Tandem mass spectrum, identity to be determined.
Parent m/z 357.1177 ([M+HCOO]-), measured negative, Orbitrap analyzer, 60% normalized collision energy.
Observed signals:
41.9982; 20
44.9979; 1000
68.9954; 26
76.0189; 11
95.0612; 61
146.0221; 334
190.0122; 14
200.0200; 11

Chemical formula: C14H15F3N4O. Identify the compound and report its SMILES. Cc1c(C(=O)NC(C)c2ccc(C(F)(F)F)nc2)cnn1C.
